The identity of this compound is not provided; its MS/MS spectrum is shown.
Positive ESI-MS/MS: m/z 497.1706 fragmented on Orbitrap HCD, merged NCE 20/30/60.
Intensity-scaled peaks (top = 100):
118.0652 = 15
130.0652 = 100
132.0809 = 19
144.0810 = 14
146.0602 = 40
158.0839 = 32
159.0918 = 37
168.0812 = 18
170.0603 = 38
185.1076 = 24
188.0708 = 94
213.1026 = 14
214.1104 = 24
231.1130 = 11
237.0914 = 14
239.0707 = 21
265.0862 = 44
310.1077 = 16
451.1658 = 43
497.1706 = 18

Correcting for [M+H]+, the parent compound comes out at 497.1706 - 1.0073 = 496.1633 Da.
Candidates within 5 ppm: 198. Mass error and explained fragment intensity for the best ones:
C27H26F2N2O3S +0.2 ppm, 100%
C29H24N2O6 -0.2 ppm, 100%
C20H26FN6O6P -0.5 ppm, 100%
C19H22F2N8O6 +0.6 ppm, 100%
Result: C29H24N2O6 (-0.2 ppm, RDBE 19). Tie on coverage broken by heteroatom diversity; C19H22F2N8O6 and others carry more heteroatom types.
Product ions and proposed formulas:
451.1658 C28H23N2O4+, loss of formic acid (or H2O + CO) (CH2O2)
265.0862 C17H13O3+, loss of C12H12N2O3
214.1104 C13H14N2O+, loss of C16H11O5
188.0708 C11H10NO2+, loss of C18H15NO4
185.1076 C12H13N2+, loss of C17H12O6
170.0603 C11H8NO+, loss of C18H17NO5
159.0918 C10H11N2+, loss of C19H14O6; tryptophan immonium
158.0839 C10H10N2+, loss of C19H15O6
130.0652 C9H8N+, loss of C20H17NO6; indolylmethyl (quinolinium)
Parts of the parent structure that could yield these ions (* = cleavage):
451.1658 *C(Cc1c[nH]c2ccccc12)NC(=O)C(C)Oc1ccc2c(-c3ccccc3)cc(=O)oc2c1
265.0862 *C(C)Oc1ccc2c(-c3ccccc3)cc(=O)oc2c1
214.1104 *C(Cc1c[nH]c2ccccc12)NC(=O)C(*)C
188.0708 *C(Cc1c[nH]c2ccccc12)C(=O)O
Name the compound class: Phenylpropanoids and polyketides > Neoflavonoids
The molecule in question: EiM07-19711 (C29H24N2O6), SMILES CC(Oc1ccc2c(-c3ccccc3)cc(=O)oc2c1)C(=O)NC(Cc1c[nH]c2ccccc12)C(=O)O.
